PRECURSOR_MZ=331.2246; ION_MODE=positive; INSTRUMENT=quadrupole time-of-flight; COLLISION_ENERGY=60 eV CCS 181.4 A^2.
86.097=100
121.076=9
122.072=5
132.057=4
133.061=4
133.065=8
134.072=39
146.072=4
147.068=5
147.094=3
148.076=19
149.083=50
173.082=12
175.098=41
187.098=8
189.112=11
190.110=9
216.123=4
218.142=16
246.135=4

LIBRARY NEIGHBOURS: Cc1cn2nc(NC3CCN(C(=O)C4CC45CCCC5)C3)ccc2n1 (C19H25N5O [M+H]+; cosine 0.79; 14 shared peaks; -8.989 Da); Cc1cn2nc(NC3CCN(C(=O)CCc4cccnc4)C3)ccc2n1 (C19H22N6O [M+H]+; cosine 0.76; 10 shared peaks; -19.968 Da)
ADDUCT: [M+H]+
FORMULA: C17H26N6O
FRAGMENTS: 175.098 C9H11N4+; 149.083 C7H9N4+; 86.097 C5H12N+
RDBE: 8
SMILES: Cc1cn2nc(NC3CCN(C(=O)CN(C)C(C)C)C3)ccc2n1
